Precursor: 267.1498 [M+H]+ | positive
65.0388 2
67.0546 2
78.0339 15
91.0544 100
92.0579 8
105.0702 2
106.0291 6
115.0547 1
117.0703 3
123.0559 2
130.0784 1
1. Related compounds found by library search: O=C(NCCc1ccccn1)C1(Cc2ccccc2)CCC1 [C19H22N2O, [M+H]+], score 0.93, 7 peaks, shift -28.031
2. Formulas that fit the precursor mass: C17H18N2O (+2.3 ppm), C15H23O2P (-3.9 ppm), C12H18F4N2 (+7.2 ppm); 13 CHNOPSFCl formulas within 10 ppm
3. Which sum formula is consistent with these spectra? C17H18N2O
4. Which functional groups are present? amide, benzene ring, pyridine
5. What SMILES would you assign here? O=C(NCC1(c2ccccc2)CCC1)c1ccccn1
6. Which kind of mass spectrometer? Bruker timsTOF Pro 2
7. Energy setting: 40 eV
8. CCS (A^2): 164.5
